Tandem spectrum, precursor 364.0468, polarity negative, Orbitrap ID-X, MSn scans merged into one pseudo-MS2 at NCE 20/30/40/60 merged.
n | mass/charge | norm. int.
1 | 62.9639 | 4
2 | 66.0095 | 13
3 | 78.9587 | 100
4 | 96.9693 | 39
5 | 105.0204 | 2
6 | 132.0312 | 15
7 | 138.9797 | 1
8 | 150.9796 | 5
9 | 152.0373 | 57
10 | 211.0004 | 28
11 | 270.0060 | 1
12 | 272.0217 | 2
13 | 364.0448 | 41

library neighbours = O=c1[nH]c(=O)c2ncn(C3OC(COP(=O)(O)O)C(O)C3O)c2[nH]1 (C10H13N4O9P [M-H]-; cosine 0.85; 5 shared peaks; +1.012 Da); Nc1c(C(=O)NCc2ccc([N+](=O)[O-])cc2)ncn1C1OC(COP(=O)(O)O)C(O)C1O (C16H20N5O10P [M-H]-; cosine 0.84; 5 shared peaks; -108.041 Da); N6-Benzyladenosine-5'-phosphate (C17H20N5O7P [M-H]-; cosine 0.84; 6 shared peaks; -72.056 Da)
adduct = [M-H]-
candidate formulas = C10H13FN5O7P (+1.1 ppm), C10H8ClF4N9 (+3.7 ppm), C13H12N5O6P (+4.3 ppm); 66 CHNOPSFCl formulas within 5 ppm
formula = C10H13FN5O7P
fragments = 152.0373 C5H3FN5-; 132.0312 C5H2N5-; 96.9693 H2O4P-; 78.9587 O3P-; 62.9639 O2P-
rdbe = 7
groups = alcohol, phosphate, imidazole, pyrimidine, aryl fluoride
smiles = Nc1nc(F)nc2c1ncn2C1OC(COP(=O)(O)O)C(O)C1O
name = fludarabine phosphate
